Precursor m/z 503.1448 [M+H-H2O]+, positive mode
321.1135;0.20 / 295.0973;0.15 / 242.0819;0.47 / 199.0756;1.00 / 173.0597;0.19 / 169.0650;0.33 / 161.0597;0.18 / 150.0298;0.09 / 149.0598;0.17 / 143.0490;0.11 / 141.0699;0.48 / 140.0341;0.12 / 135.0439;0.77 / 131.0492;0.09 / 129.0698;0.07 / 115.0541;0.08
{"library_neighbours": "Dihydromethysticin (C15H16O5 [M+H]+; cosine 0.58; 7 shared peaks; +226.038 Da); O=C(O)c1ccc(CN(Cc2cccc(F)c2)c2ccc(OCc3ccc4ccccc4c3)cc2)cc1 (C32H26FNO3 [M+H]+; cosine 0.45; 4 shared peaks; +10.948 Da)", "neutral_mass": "520.1482", "formula": "C27H24N2O9", "smiles": "O=C(Oc1ccc([N+](=O)[O-])cc1)N1CCC(C(O)(c2ccc3c(c2)OCO3)c2ccc3c(c2)OCO3)CC1", "instrument": "Orbitrap ID-X", "collision_energy": "NCE 20/30/60 merged"}
